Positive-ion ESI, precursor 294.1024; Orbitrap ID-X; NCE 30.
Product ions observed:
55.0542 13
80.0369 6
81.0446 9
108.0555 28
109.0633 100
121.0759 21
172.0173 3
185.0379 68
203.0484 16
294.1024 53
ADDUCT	[M+H]+
NEUTRAL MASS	293.0946
PRECURSOR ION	C12H16N5O2S+
FRAGMENTS	185.0379 C7H9N2O2S+; 172.0173 C5H6N3O2S+; 121.0759 C7H9N2+; 109.0633 C5H7N3+; 108.0555 C5H6N3+; 81.0446 C4H5N2+; 80.0369 C4H4N2+; 55.0542 C4H7+
FORMULA	C12H15N5O2S
RDBE	8
GROUPS	aniline nitrogen; sulfonamide; pyrazole
SMILES	CN(c1cnccn1)S(=O)(=O)c1cnn(C2CCC2)c1
